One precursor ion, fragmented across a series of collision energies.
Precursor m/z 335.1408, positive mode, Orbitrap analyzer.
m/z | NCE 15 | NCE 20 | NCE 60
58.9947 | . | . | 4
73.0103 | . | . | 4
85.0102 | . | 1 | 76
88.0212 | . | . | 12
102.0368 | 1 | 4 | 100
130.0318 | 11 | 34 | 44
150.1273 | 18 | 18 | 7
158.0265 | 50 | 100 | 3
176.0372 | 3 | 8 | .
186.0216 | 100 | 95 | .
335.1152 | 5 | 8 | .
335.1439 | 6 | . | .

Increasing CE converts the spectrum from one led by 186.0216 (C7H8NO3S+) to one led by 102.0368 (C4H8NS+).
1. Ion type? [M+H]+
2. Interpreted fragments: 186.0216 C7H8NO3S+, 158.0265 C6H8NO2S+, 150.1273 C10H16N+, 130.0318 C5H8NOS+, 102.0368 C4H8NS+, 88.0212 C3H6NS+, 85.0102 C4H5S+
3. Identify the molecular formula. C17H22N2O3S
4. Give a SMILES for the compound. CC1SCC(=O)N(CC(=O)Nc2ccc(CCCC)cc2)C1=O
